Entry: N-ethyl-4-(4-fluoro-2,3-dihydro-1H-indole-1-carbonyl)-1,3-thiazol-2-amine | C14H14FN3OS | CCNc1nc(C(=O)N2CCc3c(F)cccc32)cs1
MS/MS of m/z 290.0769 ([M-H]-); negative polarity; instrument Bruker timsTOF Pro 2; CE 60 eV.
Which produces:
- strong, >30%: 134.041
- medium, 5-30%: 136.057 / 136.061
- weak, <5%: 65.015 / 133.053 / 148.053
CCS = 167.6
